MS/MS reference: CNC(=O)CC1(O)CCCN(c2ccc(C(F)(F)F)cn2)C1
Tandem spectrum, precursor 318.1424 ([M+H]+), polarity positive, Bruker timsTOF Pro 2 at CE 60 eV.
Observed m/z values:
{"mzs": [77.0388,79.0544,94.0655,146.0221,148.0371,163.0485,175.0487,199.0497,213.0641,225.0642,226.0713,241.0954],
 "intensities": [337,254,141,999,129,259,614,193,237,281,166,451]}
CCS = 166.0
